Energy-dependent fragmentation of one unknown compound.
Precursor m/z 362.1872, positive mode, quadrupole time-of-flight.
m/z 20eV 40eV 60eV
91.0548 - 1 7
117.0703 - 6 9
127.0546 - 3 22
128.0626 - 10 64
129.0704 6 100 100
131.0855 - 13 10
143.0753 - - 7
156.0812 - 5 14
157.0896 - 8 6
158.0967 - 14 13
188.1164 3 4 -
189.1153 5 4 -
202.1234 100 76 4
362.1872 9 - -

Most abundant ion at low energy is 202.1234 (C13H16NO+); at high energy it is 129.0704 (C10H9+).
adduct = [M+H]+
fragments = 202.1234 C13H16NO+; 158.0967 C11H12N+; 156.0812 C11H10N+; 131.0855 C10H11+; 129.0704 C10H9+; 128.0626 C10H8+; 127.0546 C10H7+
formula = C22H23N3O2
smiles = Cc1ccccc1-c1noc(CN2CCOC3(CCc4ccccc43)C2)n1
